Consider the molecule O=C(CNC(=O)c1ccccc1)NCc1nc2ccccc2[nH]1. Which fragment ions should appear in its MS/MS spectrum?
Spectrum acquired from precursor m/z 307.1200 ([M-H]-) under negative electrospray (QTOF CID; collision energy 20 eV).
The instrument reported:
146.0725|84
160.0405|19
177.0665|9
307.1203|100
CCS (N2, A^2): 172.0
